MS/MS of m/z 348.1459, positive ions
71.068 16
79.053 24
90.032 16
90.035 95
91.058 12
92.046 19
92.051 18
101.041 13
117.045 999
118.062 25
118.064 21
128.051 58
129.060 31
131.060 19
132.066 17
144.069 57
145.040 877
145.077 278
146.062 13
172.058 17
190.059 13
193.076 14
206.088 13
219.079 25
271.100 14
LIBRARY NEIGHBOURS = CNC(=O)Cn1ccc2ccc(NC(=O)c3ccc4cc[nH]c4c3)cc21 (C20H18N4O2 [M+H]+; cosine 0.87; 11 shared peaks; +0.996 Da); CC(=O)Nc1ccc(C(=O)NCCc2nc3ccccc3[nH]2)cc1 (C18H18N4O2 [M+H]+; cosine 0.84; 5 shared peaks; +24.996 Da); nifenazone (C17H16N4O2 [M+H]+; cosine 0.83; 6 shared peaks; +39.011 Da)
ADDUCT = [M+H]+
NEUTRAL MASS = 347.1382
FORMULA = C19H17N5O2
FRAGMENTS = 145.077 C9H9N2+; 145.040 C8H5N2O+; 144.069 C9H8N2+; 129.060 C9H7N+; 128.051 C9H6N+; 117.045 C7H5N2+
SMILES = CNC(=O)Cn1ccc2ccc(NC(=O)c3ccc4[nH]cnc4c3)cc21
NAME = N-{1-[(methylcarbamoyl)methyl]-1H-indol-6-yl}-1H-1,3-benzodiazole-5-carboxamide
INSTRUMENT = Bruker timsTOF Pro 2
COLLISION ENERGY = 60 eV
CCS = 186.7
